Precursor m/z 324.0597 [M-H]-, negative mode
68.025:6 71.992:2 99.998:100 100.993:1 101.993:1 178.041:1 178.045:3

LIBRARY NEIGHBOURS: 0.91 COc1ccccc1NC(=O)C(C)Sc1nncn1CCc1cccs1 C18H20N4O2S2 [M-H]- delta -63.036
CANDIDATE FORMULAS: C12H15N5O2S2 (+0.8 ppm), C9H13F2N5O4S (+4.1 ppm), C11H12ClN7O3 (-6.3 ppm); 79 CHNOPSFCl formulas within 10 ppm
FORMULA: C12H15N5O2S2
PRECURSOR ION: C12H14N5O2S2-
FRAGMENTS: 178.045 C8H8N3S-; 99.998 C2H2N3S-; 68.025 C2H2N3-
GROUPS: amide; imide; urea; thioether; thiophene
SMILES: NC(=O)NC(=O)CCSc1nncn1CCc1cccs1
INSTRUMENT: Bruker timsTOF Pro 2
COLLISION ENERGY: 60 eV
CCS: 168.2
